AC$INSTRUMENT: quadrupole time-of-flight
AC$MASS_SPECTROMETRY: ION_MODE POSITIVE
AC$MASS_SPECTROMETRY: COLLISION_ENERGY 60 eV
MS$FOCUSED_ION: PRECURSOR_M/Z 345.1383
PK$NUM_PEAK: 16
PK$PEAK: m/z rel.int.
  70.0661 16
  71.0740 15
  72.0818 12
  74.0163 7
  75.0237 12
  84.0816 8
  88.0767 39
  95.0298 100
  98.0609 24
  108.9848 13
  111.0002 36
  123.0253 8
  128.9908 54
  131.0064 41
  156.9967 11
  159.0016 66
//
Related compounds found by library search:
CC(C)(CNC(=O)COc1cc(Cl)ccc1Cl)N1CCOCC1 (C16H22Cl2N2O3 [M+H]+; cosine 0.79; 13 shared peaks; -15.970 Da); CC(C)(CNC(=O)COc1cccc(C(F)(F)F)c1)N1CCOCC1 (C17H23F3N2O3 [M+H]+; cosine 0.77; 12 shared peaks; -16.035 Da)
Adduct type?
[M+H]+
Proposed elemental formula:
C16H22ClFN2O3
Major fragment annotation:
159.0016 C7H5ClFO+, 131.0064 C6H5ClF+, 128.9908 C6H3ClF+, 95.0298 C6H4F+, 88.0767 C4H10NO+
Hydrogen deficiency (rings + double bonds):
6
Which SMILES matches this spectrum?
CC(C)(CNC(=O)COc1c(F)cccc1Cl)N1CCOCC1
